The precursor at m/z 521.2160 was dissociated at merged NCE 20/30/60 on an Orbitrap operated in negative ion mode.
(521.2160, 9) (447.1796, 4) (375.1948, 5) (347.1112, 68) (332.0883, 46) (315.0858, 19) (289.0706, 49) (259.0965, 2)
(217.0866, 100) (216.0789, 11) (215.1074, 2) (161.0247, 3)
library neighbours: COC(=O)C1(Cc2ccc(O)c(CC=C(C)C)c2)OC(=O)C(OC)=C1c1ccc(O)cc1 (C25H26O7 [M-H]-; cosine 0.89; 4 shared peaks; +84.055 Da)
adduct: [M-H]-
neutral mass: 522.2254
formula: C30H34O8
class: Benzenediols
smiles: COC(=O)C1(Cc2ccc(O)c(CC=C(C)C)c2)OC(=O)C(OC)=C1c1cc(O)c(O)c(CC=C(C)C)c1
